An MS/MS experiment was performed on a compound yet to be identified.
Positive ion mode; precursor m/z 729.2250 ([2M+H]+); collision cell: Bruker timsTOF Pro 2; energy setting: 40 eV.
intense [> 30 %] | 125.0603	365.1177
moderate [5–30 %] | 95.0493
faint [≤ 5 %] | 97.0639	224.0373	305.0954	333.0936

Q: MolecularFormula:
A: C17H20N2O5S
Q: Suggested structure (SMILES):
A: COCC(NS(=O)(=O)c1ccc2c(c1)CCCC(=O)N2)c1ccco1
